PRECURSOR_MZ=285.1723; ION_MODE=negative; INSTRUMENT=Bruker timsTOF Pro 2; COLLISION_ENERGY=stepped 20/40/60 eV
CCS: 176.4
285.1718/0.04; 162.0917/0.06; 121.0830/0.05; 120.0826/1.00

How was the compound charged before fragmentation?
[M-H]-
Formulas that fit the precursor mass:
C8H24ClFN8 (-0.3 ppm), C16H22N4O (+0.8 ppm), C13H23FN4O2 (-3.2 ppm), C9H19FN10 (+6.1 ppm), C10H24F2N4O3 (-7.2 ppm); 10 CHNOPSFCl formulas within 10 ppm
Determine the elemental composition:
C16H22N4O
Write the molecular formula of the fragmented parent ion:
C16H21N4O-
MS2 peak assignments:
162.0917 C10H12NO-; 120.0826 C8H10N-
Resolved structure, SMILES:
C(C)(CC(=O)Nc1ccc(C)cc1C)Nc1cnn(C)c1
